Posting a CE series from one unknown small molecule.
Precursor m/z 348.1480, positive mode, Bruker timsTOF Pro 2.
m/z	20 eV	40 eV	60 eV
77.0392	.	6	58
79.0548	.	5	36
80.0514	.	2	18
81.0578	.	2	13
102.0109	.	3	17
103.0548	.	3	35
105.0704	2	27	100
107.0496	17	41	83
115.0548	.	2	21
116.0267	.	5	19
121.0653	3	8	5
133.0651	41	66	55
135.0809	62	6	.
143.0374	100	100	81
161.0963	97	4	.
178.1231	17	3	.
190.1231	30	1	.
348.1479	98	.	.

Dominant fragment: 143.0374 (C6H8ClN2+) at low energy, 105.0704 (C8H9+) at high energy.
adduct: [M+H]+
formula: C18H22ClN3O2
smiles: CCOc1ccc(C2CC2NC(=O)Cn2nc(C)c(Cl)c2C)cc1
